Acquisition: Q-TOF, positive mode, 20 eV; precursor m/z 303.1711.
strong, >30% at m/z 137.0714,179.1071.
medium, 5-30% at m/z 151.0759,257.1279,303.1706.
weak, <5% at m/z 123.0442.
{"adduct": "[M+H]+", "formula": "C17H22N2O3", "smiles": "CCOc1ccc(CNc2cc(CO)ccn2)cc1OCC"}
